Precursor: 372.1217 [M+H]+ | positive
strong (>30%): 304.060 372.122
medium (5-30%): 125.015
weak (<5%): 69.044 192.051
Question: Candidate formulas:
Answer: C13H23FNO8P (-0.3 ppm), C17H26NO2PS2 (+0.4 ppm), C18H18ClN5O2 (-1.3 ppm), C11H23ClF4N3O2P (-2.2 ppm), C21H16F3NO2 (+3.0 ppm); 51 CHNOPSFCl formulas within 5 ppm
Question: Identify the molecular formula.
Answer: C18H18ClN5O2
Question: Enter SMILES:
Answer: O=c1[nH]c2nc(NCc3ccccc3Cl)ncc2c(=O)n1C1CCCC1
Question: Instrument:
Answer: Orbitrap ID-X
Question: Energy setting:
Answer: 20% (normalized)
